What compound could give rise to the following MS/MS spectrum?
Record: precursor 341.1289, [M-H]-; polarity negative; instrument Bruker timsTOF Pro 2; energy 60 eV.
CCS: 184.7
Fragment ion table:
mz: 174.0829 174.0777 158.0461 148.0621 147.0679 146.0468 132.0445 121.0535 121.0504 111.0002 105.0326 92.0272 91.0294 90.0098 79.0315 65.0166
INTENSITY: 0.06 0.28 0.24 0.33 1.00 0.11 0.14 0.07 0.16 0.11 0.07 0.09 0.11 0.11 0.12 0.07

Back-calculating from [M-H]-, 341.1289 + 1.0073 yields a neutral mass of 342.1362 Da.
Accurate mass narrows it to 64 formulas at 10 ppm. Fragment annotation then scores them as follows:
C17H19ClN6 +0.6 ppm, 98%
C12H16F2N8O2 -0.7 ppm, 100%
C13H20FN6O2P -2.2 ppm, 100%
C15H15FN8O +2.6 ppm, 100%
C14H20ClFN6O -2.7 ppm, 100%
Tied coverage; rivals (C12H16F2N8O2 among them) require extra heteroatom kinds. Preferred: C17H19ClN6, +0.6 ppm, RDBE 11.
Interpretation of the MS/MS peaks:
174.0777 C8H8N5-, loss of C9H10ClN
158.0461 C7H4N5-, loss of C10H14ClN
148.0621 C6H6N5-, loss of C11H12ClN
147.0679 C7H7N4-, loss of C10H11ClN2
146.0468 C6H4N5-, loss of C11H14ClN
132.0445 C6H4N4-, loss of C11H14ClN2
121.0504 C5H5N4-, loss of C12H13ClN2
111.0002 C6H4Cl-, loss of C11H14N6
Our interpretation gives 2-(4-chlorophenyl)-1-methyl-N-{1-methyl-1H-pyrazolo[3,4-d]pyrimidin-4-yl}pyrrolidin-3-amine (C17H19ClN6): CN1CCC(Nc2ncnc3c2cnn3C)C1c1ccc(Cl)cc1
